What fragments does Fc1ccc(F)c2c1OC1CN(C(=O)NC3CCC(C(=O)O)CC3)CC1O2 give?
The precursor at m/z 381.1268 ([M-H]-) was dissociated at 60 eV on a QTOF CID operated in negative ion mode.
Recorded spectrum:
strong (>30%): 97.010 [C5H2FO-] 144.003 [C6H2F2O2-] 145.011 [C6H3F2O2-]
medium (5-30%): 124.078 125.005
weak (<5%): 77.002 [C5HO-] 77.004 125.060 [C7H9O2-] 168.066 [C8H10NO3-]
